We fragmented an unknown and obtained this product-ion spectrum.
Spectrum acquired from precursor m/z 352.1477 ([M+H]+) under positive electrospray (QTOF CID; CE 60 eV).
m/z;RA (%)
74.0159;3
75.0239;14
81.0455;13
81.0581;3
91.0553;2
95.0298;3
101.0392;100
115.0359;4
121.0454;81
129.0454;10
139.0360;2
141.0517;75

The [M+H]+ assignment implies a neutral mass of 352.1477 - 1.0073 = 351.1404 Da.
64 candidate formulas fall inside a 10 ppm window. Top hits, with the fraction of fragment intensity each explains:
C14H20F3N3O4 -0.5 ppm, 100%
C10H19F2N9OS +0.8 ppm, 100%
C17H19F2N3O3 +2.8 ppm, 100%
C15H16F3N7 -4.3 ppm, 100%
Coverage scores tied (C17H19F2N3O3, C15H16F3N7); formula set to C17H19F2N3O3 (+2.8 ppm, RDBE 9).
Fragments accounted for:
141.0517 C8H7F2+, loss of C9H13N3O3
115.0359 C6H5F2+, loss of C11H15N3O3
81.0581 C5H7N+, loss of C12H13F2N2O3
Observed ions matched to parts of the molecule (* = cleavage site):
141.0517 *C(C)c1c(F)cccc1F
115.0359 *c1c(F)cccc1F
It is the C17H19F2N3O3 compound drawn as CCc1noc(COC2CN(C(=O)C(C)c3c(F)cccc3F)C2)n1.
Because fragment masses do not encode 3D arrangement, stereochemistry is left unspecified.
